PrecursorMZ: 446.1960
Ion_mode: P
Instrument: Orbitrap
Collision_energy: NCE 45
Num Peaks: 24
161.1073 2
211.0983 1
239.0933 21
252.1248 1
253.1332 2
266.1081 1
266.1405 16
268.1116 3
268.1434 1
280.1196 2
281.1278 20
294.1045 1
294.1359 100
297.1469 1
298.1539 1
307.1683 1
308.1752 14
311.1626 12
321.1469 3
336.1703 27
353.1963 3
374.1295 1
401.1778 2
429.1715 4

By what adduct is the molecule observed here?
[M+H]+
Provide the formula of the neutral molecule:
C20H27N7O3S
SMILES:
N1(S(=O)(=O)CC)CCN(c2ccc(Nc3ncc(C(N)=O)c(NC4CC4)n3)cc2)CC1
Identify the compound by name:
Cerdulatinib
